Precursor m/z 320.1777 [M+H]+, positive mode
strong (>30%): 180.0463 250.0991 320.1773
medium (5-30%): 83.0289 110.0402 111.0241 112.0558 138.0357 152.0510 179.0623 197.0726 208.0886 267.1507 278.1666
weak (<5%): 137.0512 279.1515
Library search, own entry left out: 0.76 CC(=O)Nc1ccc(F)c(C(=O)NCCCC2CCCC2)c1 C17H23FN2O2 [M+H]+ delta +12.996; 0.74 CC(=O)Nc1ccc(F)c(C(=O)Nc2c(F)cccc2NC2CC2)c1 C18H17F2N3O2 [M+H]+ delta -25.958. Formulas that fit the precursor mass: C19H26ClNO (+0.4 ppm), C14H23F2N3O3 (-1.0 ppm), C17H22FN3O2 (+2.6 ppm), C17H25N3OS (-4.4 ppm), C14H23F6N (-9.5 ppm); 22 CHNOPSFCl formulas within 10 ppm. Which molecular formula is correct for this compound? C17H22FN3O2. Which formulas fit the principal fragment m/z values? 278.1666 C15H21FN3O+; 250.0991 C12H13FN3O2+; 197.0726 C9H10FN2O2+; 180.0463 C9H7FNO2+; 179.0623 C9H8FN2O+; 138.0357 C7H5FNO+; 112.0558 C6H7FN+; 110.0402 C6H5FN+. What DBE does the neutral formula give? 8. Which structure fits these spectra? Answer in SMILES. CC(=O)Nc1ccc(F)c(C(=O)N(CCC#N)CC(C)(C)C)c1. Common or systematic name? N-(2-cyanoethyl)-N-(2,2-dimethylpropyl)-5-acetamido-2-fluorobenzamide. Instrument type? Bruker timsTOF Pro 2. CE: 20/40/60 eV combined. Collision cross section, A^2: 174.4.
